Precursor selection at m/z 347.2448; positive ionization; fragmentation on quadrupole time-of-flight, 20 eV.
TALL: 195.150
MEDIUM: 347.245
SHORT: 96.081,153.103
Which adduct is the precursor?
[M+H]+
What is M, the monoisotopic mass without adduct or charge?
346.2369
Identify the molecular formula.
C19H30N4O2
Tentative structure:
CC(C)N1CCC(N2CCC(Oc3ccnc(CN(C)C)c3)C2)C1=O
